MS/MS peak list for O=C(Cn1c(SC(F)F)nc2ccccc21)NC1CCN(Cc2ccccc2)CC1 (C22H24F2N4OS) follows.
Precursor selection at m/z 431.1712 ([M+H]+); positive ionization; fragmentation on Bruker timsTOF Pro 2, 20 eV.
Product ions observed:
"m/z","Rel. Int.","assignment"
"174.128","12",""
"347.188","100","C21H23N4O+"
"381.175","6","C21H25N4OS+"
"431.173","55","C22H25F2N4OS+"
CCS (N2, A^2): 197.0
